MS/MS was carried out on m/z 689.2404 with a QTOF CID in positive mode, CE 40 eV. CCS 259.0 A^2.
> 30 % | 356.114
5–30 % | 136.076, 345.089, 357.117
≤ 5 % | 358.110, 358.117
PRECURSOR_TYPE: [2M+Na]+. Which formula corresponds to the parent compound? C17H20ClN3O2. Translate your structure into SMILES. Cn1cc(C)c(C(=O)NC2(Cc3ccc(Cl)cc3)CCOC2)n1.
